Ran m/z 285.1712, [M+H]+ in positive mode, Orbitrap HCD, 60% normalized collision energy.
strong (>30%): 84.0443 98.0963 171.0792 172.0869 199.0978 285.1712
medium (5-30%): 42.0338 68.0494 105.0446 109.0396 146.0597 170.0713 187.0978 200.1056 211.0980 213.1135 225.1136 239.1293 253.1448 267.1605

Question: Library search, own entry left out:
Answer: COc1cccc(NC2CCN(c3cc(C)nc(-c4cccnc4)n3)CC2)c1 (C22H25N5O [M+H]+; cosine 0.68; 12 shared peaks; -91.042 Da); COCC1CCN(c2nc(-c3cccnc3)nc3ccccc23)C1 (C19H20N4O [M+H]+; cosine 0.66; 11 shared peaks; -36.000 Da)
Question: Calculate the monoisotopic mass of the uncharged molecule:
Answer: 284.1637
Question: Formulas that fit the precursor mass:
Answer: C8H22ClFN8 (-0.3 ppm), C16H20N4O (+0.7 ppm), C12H25FO6 (+1.4 ppm), C16H28S2 (+2.4 ppm), C13H21FN4O2 (-3.3 ppm); 6 CHNOPSFCl formulas within 5 ppm
Question: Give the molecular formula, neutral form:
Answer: C16H20N4O
Question: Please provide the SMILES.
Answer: Cc1cc(N2CCC(CO)CC2)nc(-c2cccnc2)n1
